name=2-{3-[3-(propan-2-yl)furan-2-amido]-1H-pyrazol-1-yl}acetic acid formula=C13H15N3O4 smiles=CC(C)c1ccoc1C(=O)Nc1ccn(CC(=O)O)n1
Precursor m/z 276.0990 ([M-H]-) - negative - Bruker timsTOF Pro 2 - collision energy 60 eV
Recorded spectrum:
(109.066) 100 [C7H9O-]
(83.050) 90
(94.042) 15 [C4H4N3-]
(108.017) 9
(93.034) 8 [C6H5O-]
(108.021) 6 [C4H2N3O-]
(109.015) 2 [C5H3NO2-]
Ion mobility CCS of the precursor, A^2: 177.9
